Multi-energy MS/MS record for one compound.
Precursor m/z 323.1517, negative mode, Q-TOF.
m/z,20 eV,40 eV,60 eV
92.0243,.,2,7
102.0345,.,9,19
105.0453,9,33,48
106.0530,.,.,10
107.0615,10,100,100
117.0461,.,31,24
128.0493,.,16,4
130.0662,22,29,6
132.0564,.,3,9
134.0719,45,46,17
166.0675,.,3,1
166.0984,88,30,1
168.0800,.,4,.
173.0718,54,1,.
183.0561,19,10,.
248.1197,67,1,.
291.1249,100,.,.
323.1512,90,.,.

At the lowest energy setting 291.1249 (C17H15N4O-) is the base peak; at the highest, 107.0615 (C6H7N2-) is.
ADDUCT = [M-H]-
FRAGMENTS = 291.1249 C17H15N4O-; 248.1197 C16H14N3-; 183.0561 C11H7N2O-; 173.0718 C10H9N2O-; 166.0984 C8H12N3O-; 134.0719 C7H8N3-; 130.0662 C9H8N-; 128.0493 C9H6N-
FORMULA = C18H20N4O2
SMILES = COC1CC(c2ncc[nH]2)N(C(=O)CCc2ccc(C#N)cc2)C1
NAME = 4-{3-[(2S,4R)-2-(1H-imidazol-2-yl)-4-methoxypyrrolidin-1-yl]-3-oxopropyl}benzonitrile
